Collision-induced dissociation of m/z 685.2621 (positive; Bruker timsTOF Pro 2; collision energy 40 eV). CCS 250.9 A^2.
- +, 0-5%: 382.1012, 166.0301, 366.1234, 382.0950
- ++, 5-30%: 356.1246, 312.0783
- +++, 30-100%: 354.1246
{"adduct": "[2M+Na]+", "formula": "C17H21N3O2S", "precursor_ion": "C34H42N6NaO4S2+", "smiles": "S(CC(=O)N1CCCC1)c1nc2ccccc2c(=O)n1C(C)C"}
